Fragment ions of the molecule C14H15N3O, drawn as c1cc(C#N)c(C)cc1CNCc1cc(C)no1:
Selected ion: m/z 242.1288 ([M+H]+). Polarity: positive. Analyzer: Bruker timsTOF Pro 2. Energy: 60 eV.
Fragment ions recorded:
over 30%: 77.0392 [C6H5+] / 103.0544 [C8H7+] | 5 to 30%: 102.0467 [C8H6+] / 104.0512 [C7H6N+] / 130.0655 [C9H8N+] | up to 5%: 101.0386 [C8H5+] / 102.0343 [C7H4N+] / 128.0497 [C9H6N+]
